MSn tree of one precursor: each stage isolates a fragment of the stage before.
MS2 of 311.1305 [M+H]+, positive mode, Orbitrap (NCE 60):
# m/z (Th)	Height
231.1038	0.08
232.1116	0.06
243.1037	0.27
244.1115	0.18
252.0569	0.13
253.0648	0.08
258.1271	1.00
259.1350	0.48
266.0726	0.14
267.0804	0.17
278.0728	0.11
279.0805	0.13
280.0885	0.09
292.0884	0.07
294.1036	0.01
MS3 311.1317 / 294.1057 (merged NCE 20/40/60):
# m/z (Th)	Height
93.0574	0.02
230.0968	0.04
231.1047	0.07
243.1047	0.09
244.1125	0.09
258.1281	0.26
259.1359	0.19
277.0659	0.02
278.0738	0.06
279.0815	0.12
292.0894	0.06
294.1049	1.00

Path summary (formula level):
C19H20ClN2+, minus H3N gives C19H17ClN+
{"formula": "C19H19ClN2", "name": "Desloratadine", "smiles": "Clc1ccc2c(c1)CCc1cccnc1C2=C1CCNCC1"}
